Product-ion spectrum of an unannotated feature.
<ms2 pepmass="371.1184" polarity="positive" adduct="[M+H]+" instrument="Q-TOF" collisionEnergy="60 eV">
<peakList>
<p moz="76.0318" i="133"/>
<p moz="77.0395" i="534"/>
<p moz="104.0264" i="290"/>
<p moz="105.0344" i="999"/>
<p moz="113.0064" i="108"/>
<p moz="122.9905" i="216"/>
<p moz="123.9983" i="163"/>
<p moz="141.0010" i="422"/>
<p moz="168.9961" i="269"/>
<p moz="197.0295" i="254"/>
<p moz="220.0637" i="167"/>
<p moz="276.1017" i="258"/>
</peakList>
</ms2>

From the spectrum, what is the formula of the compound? C18H18N4O3S. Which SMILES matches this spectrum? CCS(=O)(=O)c1cccc(C(=O)Nc2cccc(-c3ncn(C)n3)c2)c1.
